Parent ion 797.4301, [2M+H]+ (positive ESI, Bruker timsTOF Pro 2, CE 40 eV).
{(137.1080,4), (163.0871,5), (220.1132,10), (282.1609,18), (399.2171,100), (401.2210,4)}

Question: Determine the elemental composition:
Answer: C25H26N4O
Question: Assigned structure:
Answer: CCN(Cc1ccncc1)C(=O)NCC(c1ccccc1)c1c[nH]c2ccccc12
